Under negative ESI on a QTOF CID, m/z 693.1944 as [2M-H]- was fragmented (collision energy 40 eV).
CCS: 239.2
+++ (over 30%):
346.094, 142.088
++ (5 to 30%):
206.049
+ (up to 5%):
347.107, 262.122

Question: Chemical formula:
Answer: C15H19F2NO4S
Question: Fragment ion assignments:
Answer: 206.049 C7H12NO4S-; 142.088 C7H12NO2-
Question: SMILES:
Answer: O=C(O)CC1CCCN(S(=O)(=O)CCc2c(F)cccc2F)C1
Question: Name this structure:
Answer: 2-{1-[2-(2,6-difluorophenyl)ethanesulfonyl]piperidin-3-yl}acetic acid
